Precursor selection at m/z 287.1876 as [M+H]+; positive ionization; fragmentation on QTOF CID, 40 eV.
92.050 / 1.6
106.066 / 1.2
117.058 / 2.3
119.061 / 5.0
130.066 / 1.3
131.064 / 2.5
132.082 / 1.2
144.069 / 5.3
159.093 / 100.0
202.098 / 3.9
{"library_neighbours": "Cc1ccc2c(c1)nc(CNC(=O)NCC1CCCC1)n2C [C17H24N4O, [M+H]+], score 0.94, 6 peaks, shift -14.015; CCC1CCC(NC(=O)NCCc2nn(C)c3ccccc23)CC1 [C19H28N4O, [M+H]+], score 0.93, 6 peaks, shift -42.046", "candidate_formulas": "C14H27N2O2P (-2.4 ppm), C16H22N4O (+3.4 ppm), C16H30S2 (+5.0 ppm); 11 CHNOPSFCl formulas within 10 ppm", "formula": "C16H22N4O", "groups": "urea, benzene ring, pyrazole", "smiles": "Cn1nc(CCNC(=O)NC2CCCC2)c2ccccc21"}
